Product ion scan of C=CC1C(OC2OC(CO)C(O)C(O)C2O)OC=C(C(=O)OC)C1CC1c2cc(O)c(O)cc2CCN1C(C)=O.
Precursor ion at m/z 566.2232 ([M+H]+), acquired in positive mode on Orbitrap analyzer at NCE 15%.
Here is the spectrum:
[404.1710,100] C21H26NO7+; [165.0548,29] C9H9O3+; [372.1447,21] C20H22NO6+; [302.1395,17] C17H20NO4+; [330.1343,16] C18H20NO5+
[386.1607,16] C21H24NO6+; [222.1129,16] C12H16NO3+; [334.1289,11] C17H20NO6+; [302.1024,8] C16H16NO5+; [566.2232,6] C27H36NO12+
[354.1339,5] C20H20NO5+; [492.1862,5] C24H30NO10+; [167.0704,4] C9H11O3+; [191.0706,3] C11H11O3+; [312.1233,3] C18H18NO4+
[206.0817,2] C11H12NO3+
